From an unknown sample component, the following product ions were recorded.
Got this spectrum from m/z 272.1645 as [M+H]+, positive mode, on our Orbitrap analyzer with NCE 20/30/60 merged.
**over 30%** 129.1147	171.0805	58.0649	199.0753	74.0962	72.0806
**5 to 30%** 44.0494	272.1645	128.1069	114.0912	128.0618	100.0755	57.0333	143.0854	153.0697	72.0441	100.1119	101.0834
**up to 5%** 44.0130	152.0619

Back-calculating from [M+H]+, 272.1645 - 1.0073 yields a neutral mass of 271.1572 Da.
My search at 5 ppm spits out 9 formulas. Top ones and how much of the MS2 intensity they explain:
C17H21NO2 0.0 ppm, 100%
C8H23FN5O2P -0.4 ppm, 97%
C9H23ClFN5O -1.1 ppm, 79%
Record: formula C17H21NO2; mass accuracy 0.0 ppm; RDBE 8; chosen by fragment support.
The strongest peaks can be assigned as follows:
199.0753 C13H11O2+, loss of diethylamine (C4H11N)
171.0805 C12H11O+, loss of C5H11NO
129.1147 C7H15NO+, loss of C10H7O
74.0962 C4H12N+, loss of C13H10O2
72.0806 C4H10N+, loss of C13H12O2
58.0649 C3H8N+, loss of C14H14O2
44.0494 C2H6N+, loss of C15H16O2
The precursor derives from Napropamide (C17H21NO2), SMILES CCN(CC)C(=O)C(C)Oc1cccc2ccccc12.
Chemical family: Benzenoids / Naphthalenes
